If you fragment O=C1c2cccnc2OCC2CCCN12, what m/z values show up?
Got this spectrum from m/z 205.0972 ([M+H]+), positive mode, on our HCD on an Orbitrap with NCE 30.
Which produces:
84.0805	100	C5H10N+
122.0234	11	C6H4NO2+
205.0974	30	C11H13N2O2+
